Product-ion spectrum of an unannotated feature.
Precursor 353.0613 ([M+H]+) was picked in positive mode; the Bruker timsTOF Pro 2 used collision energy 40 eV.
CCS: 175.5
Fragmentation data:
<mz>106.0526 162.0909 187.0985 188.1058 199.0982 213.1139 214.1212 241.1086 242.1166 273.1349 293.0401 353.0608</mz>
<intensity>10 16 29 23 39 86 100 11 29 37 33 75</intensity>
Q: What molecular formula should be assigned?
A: C14H17BrN4O2
Q: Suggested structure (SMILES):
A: COC(=O)C1CCc2nnc(-c3cc(Br)cn3C)n2CC1
Q: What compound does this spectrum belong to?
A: methyl 3-(4-bromo-1-methyl-1H-pyrrol-2-yl)-5H,6H,7H,8H,9H-[1,2,4]triazolo[4,3-a]azepine-7-carboxylate
